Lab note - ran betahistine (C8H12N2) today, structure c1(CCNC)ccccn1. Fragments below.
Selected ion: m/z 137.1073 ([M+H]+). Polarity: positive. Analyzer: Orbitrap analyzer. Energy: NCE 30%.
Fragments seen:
44.049: 47 "C2H6N+"
94.065: 100 "C6H8N+"
106.065: 12 "C7H8N+"
137.107: 2 "C8H13N2+"
